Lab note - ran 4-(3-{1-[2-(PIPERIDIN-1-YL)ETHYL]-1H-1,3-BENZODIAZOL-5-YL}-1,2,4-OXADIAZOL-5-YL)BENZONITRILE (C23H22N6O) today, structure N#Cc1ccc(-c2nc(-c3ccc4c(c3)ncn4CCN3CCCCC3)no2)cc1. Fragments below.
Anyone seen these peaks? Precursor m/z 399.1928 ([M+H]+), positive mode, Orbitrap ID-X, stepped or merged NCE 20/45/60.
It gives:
55.054 6
56.049 8
58.065 4
69.070 11
84.080 8
98.096 9
110.096 10
112.112 100
130.029 14
186.066 10
314.104 4
399.193 49
